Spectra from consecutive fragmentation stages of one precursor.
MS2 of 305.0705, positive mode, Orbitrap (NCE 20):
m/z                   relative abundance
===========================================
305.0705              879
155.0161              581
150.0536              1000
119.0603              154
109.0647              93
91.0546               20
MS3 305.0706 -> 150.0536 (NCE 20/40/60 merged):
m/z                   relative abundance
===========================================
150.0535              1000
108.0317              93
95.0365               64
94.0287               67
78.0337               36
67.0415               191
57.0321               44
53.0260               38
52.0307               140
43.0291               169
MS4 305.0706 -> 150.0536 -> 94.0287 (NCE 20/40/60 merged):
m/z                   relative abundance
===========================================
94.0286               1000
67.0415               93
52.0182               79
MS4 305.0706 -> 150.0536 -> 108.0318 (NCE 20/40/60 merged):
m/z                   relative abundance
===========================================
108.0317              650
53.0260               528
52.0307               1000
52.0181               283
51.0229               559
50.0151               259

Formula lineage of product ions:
C13H13N4O3S+ -(C7H7O2S)-> C6H6N4O+ -(CH2N2)-> C5H4N2O+
ADDUCT: [M+H]+
FORMULA: C13H12N4O3S
SMILES: Cc1ccc(S(=O)(=O)n2nc(-c3ccco3)nc2N)cc1
